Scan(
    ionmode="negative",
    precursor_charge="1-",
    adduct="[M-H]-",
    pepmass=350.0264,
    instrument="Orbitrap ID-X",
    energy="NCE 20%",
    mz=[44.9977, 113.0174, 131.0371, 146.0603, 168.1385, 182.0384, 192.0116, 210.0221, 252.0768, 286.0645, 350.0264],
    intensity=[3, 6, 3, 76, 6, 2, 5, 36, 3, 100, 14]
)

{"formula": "C14H13N3O4S2", "groups": "amide, sulfonamide, benzene ring, thiazole", "smiles": "N(C(=O)C1=C(O)c2ccccc2S(=O)(=O)N1C)c1ncc(C)s1", "name": "meloxicam"}
